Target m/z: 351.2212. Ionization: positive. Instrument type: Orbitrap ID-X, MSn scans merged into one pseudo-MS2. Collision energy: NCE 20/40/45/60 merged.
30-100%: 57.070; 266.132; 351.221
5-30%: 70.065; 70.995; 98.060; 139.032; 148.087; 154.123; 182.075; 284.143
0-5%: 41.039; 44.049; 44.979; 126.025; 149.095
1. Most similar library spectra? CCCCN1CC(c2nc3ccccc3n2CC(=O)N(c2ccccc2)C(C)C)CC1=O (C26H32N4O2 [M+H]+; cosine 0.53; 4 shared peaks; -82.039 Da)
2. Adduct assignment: [M+H]+
3. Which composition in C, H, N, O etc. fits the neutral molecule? C18H30N4OS
4. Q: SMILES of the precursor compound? N1(c2nc(CN3CCCCC3)cs2)CCN(C(=O)C(C)(C)C)CC1
5. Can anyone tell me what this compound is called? 2,2-DIMETHYL-1-(4-{4-[(PIPERIDIN-1-YL)METHYL]-1,3-THIAZOL-2-YL}PIPERAZIN-1-YL)PROPAN-1-ONE
